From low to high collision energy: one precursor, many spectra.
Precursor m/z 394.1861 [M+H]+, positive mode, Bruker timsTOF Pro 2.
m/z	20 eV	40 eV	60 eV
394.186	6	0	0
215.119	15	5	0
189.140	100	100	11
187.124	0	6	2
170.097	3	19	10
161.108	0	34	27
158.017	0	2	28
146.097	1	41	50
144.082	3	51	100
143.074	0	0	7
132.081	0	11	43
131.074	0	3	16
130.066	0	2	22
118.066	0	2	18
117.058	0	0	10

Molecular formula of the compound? C19H22F3N5O. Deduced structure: C(F)(F)(F)c1c(NC(=O)N2CCCN3c4ccccc4CC3C2)cnn1CC.
